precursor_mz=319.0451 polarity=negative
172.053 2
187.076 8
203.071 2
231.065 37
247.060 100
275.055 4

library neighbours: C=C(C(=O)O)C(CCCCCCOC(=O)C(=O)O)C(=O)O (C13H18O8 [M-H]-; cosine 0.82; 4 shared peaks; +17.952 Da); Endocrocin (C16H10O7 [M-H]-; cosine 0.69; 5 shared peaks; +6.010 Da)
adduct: [M-H]-
neutral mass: 320.0532
candidate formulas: C12H4N10O2 (+1.6 ppm), C17H9FN4S (-2.6 ppm), C15H12O8 (-2.6 ppm), C17H6F2N4O (+4.4 ppm); 43 CHNOPSFCl formulas within 5 ppm
formula: C15H12O8
groups: carboxylic acid; phenol; methoxy; benzene ring
smiles: COc1cc(O)c(C(=O)O)c(-c2c(C)cc(C(=O)O)oc2=O)c1
name: alternarian acid
instrument: Orbitrap ID-X
collision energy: NCE 20
